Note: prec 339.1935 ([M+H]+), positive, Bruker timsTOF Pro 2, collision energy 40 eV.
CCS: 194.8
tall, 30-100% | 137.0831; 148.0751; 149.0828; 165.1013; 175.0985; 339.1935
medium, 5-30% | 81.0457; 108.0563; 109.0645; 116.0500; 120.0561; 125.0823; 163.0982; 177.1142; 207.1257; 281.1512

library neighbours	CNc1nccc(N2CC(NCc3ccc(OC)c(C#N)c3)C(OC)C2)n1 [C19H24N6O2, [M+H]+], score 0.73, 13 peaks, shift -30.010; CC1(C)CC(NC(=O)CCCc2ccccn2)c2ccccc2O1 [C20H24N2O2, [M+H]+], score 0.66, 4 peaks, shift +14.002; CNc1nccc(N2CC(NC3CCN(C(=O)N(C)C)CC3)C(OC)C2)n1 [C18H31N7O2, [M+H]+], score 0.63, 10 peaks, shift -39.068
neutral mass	338.1855
formula	C18H22N6O
precursor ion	C18H23N6O+
fragments	177.1142 C9H13N4+; 175.0985 C9H11N4+; 149.0828 C7H9N4+; 137.0831 C6H9N4+; 116.0500 C8H6N+
smiles	CNc1nccc(N2CC(NCc3ccc(C#N)cc3)C(OC)C2)n1
